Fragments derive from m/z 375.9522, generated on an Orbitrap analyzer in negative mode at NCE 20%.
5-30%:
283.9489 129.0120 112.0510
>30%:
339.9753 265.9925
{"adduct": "[M+Cl]-", "formula": "C12H12BrN3O2S", "smiles": "c1ccc(NC(=O)CSc2nnc(CC)o2)cc1Br"}
